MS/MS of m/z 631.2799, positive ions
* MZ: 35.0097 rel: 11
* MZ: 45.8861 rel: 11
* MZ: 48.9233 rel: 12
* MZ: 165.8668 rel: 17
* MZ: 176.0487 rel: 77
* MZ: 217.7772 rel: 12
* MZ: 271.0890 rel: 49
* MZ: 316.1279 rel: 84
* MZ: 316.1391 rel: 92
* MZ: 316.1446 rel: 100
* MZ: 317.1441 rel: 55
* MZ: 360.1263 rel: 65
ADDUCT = [2M+H]+
NEUTRAL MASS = 315.1365
FORMULA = C12H21N5O3S
PRECURSOR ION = C24H43N10O6S2+
SMILES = CCNC(=O)N1CCC(NS(=O)(=O)c2cn(C)c(C)n2)C1
INSTRUMENT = Bruker timsTOF Pro 2
COLLISION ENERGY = 40 eV
CCS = 285.9
